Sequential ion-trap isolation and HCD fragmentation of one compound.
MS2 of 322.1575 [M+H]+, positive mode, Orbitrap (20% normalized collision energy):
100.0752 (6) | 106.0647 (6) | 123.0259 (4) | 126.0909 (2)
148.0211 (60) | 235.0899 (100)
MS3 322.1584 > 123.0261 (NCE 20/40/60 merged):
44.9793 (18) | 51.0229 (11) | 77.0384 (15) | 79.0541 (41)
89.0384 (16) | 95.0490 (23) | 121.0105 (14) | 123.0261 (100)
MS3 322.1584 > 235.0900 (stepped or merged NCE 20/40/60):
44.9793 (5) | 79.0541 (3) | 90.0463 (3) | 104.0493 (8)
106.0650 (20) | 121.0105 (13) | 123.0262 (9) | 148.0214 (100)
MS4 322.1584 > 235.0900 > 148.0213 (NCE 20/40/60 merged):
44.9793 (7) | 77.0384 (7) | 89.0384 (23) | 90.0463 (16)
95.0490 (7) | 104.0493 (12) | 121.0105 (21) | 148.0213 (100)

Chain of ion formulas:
C16H24N3O2S+ -(C4H9NO)-> C12H15N2OS+ -(C4H9NO)-> C8H6NS+
Formula	C16H23N3O2S
Smiles	CCCC(=O)NC(=S)Nc1ccc(CN2CCOCC2)cc1
